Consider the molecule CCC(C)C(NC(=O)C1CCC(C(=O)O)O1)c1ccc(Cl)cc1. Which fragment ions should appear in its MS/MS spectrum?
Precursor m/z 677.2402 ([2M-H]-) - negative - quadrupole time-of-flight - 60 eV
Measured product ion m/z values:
up to 5% | 250.1010
5 to 30% | 294.1272
over 30% | 338.1167
Collision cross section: 257.7
